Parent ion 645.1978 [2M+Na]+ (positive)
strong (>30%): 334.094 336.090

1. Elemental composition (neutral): C14H18ClN3O3
2. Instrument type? Bruker timsTOF Pro 2
3. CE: 20 eV
4. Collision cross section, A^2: 234.9
